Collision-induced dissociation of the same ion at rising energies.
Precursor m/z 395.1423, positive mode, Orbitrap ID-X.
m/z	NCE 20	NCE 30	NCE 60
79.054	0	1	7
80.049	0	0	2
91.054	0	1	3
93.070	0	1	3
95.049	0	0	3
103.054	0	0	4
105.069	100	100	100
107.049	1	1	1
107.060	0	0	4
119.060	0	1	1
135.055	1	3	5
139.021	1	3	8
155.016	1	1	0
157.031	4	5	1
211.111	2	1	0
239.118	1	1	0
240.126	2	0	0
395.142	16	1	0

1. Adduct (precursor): [M+H]+
2. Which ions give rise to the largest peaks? 105.069 C8H9+
3. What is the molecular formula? C22H22N2O3S
4. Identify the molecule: 4-methyl-N'-{3-[(4-methylbenzyl)oxy]benzylidene}benzenesulfonohydrazide
5. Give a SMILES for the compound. Cc1ccc(COc2cccc(C=NNS(=O)(=O)c3ccc(C)cc3)c2)cc1
